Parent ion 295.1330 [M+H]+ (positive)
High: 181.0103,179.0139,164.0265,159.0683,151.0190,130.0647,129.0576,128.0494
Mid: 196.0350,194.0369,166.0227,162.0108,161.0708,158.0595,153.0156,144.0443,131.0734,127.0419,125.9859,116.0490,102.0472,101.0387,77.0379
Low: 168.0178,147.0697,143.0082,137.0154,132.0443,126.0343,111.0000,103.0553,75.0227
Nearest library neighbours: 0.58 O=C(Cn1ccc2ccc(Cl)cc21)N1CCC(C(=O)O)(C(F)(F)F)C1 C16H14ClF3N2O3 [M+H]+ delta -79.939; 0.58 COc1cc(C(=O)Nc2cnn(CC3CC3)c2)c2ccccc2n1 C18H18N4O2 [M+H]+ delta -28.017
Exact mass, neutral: 294.1247
Formulas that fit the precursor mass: C13H24Cl2N2O (-2.9 ppm), C14H19ClN4O (+3.3 ppm), C13H20F2O5 (-7.3 ppm); 32 CHNOPSFCl formulas within 10 ppm
From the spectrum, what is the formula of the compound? C14H19ClN4O
Assigned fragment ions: 111.0000 C6H4Cl+; 77.0379 C6H5+
Mass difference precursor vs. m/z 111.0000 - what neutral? C8H16N4O
Annotation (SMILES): COc1ccc(Cl)c(-n2cc(CNC(C)(C)C)nn2)c1
What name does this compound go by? tert-butyl({[1-(2-chloro-5-methoxyphenyl)-1H-1,2,3-triazol-4-yl]methyl})amine
Which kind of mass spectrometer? Bruker timsTOF Pro 2
Which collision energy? 40 eV
Collision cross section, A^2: 174.9
